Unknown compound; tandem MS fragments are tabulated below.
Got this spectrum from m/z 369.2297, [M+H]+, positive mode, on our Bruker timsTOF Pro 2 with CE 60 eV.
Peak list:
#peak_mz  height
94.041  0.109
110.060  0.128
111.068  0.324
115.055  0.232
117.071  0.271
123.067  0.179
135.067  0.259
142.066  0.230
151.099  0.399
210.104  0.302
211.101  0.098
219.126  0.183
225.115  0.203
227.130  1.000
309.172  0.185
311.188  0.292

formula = C21H28N4O2
smiles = Cc1ccccc1C1CN(c2nccc(NC3CCCOC3)n2)C(C)CO1
